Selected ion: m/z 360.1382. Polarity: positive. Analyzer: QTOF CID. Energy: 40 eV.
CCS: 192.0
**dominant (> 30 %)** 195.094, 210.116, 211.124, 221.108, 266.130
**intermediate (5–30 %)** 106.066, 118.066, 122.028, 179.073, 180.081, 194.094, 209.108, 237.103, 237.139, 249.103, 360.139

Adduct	[M+H]+
Formula	C18H21N3O3S
Smiles	CC(NS(C)(=O)=O)C(=O)Nc1ccc(N2CCc3ccccc32)cc1
